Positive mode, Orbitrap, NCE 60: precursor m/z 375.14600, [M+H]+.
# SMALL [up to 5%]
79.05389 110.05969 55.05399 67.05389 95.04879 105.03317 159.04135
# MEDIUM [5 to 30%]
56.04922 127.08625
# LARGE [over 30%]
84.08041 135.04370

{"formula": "C18H19FN4O4", "smiles": "O=C(NCc1ccc2c(c1)OCO2)N1CCCC(Oc2ncc(F)cn2)C1"}
